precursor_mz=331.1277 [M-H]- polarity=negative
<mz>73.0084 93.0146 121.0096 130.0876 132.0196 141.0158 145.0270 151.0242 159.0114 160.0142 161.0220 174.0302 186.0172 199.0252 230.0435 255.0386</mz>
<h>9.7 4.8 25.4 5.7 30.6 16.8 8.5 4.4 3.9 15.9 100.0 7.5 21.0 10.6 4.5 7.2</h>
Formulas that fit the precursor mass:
C15H19F3N2O3 (+0.6 ppm), C11H21N6O4P (-3.7 ppm), C9H20F3N6O2P (+3.7 ppm), C15H22ClF5 (+5.9 ppm); 61 CHNOPSFCl formulas within 10 ppm
MolecularFormula:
C15H19F3N2O3
Main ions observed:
161.0220 C7H4F3O-, 132.0196 C6H3F3-, 121.0096 C7H2FO-
Substance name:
2-{[2-hydroxy-4-(trifluoromethyl)phenyl]formamido}-N,4-dimethylpentanamide
Elucidated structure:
CNC(=O)C(CC(C)C)NC(=O)c1ccc(C(F)(F)F)cc1O
MS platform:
Bruker timsTOF Pro 2
Energy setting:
60 eV
CCS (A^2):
175.9
